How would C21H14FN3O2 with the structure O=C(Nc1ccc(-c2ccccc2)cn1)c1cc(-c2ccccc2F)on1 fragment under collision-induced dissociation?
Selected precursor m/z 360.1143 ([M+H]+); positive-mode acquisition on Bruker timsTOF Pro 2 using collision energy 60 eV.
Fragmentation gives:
[95.0295, 3%], [107.0286, 2%], [123.0249, 14%], [127.0544, 63%], [128.0493, 21%], [134.0409, 4%], [153.0573, 10%], [154.0655, 100%], [197.0717, 29%]
